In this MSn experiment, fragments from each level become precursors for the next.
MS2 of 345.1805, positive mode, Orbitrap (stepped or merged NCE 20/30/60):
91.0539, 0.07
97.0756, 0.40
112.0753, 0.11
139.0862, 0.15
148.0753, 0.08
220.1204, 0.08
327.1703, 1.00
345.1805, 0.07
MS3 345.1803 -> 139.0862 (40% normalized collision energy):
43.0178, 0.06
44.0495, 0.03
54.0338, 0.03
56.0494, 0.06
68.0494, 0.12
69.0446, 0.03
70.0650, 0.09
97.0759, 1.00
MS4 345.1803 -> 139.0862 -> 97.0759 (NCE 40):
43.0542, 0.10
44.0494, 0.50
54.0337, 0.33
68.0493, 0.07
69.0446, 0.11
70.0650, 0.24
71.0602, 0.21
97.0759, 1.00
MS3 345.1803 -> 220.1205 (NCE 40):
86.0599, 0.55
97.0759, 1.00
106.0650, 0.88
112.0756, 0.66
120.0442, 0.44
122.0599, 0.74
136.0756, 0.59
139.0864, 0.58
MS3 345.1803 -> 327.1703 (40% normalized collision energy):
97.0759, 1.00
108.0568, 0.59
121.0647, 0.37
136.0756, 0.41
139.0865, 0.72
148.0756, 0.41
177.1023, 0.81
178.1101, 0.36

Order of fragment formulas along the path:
C19H25N2O4+ -(C12H14O3)-> C7H11N2O+ -(C2H2O)-> C5H9N2+
C19H25N2O4+ -(C7H9O2)-> C12H16N2O2+
C19H25N2O4+ -(H2O)-> C19H23N2O3+
Adduct: [M+H]+
Formula: C19H24N2O4
Smiles: C1CN(CC(O)c2ccco2)CCN1C(=O)COc1ccccc1C
